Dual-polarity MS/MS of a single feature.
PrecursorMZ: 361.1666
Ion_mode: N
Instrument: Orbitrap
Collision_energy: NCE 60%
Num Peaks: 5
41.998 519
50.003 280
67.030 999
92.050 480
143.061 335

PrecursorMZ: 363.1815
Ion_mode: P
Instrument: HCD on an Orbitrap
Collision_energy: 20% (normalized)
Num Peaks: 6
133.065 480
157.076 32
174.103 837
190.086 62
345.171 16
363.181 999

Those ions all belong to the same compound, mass 362.1739 from 361.1666 as [M-H]-, 362.1742 from 363.1815 as [M+H]+.
Molecular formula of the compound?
C21H22N4O2
Peak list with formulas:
from the [M-H]- precursor, 143.061 C9H7N2-, 67.030 C3H3N2-, 50.003 C3N-, 41.998 CNO-
Resolved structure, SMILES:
Cc1cc(C)cc(C(=O)NCC(=O)NCc2ccccc2-n2ccnc2)c1
